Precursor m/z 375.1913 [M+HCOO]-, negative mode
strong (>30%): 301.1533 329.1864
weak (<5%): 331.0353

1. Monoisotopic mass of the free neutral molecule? 330.1943
2. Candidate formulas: C17H25F3N2O (+3.6 ppm), C19H26N2O3 (-3.8 ppm), C10H28FN6O3P (-4.1 ppm), C16H27FN2O4 (-7.2 ppm), C17H31O4P (-8.8 ppm); 26 CHNOPSFCl formulas within 10 ppm
3. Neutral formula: C19H26N2O3
4. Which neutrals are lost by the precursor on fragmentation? CH2O2 (formic acid from the adduct) to 329.1864
5. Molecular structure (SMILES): COCC1(C(=O)NCc2cccc(NC(=O)C3CCC3)c2)CCC1
6. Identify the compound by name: N-[(3-cyclobutaneamidophenyl)methyl]-1-(methoxymethyl)cyclobutane-1-carboxamide
7. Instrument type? Bruker timsTOF Pro 2
8. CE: 40 eV
